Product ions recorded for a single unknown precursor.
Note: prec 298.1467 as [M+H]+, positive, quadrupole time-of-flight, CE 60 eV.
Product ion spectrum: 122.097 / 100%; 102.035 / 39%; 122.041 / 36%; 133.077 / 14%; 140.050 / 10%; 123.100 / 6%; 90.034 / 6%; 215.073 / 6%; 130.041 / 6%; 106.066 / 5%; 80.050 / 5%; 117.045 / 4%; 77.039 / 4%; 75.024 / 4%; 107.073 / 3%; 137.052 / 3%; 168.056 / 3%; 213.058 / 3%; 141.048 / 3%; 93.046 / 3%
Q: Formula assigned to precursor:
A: C16H17FN5+
Q: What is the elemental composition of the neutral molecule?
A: C16H16FN5
Q: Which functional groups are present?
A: aniline nitrogen, benzene ring, pyrrolidine, aryl fluoride
Q: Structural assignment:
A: CC1CCN(c2ccc3nnc(-c4ccccc4F)n3n2)C1
